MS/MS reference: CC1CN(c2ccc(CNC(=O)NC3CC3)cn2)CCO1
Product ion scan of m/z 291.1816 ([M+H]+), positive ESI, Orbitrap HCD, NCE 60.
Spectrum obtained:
mz: 106.0648, height: 101
mz: 120.0805, height: 176
mz: 133.0757, height: 139
mz: 134.0835, height: 368
mz: 151.0499, height: 90
mz: 176.0817, height: 1000
mz: 190.0973, height: 98
mz: 191.1177, height: 88
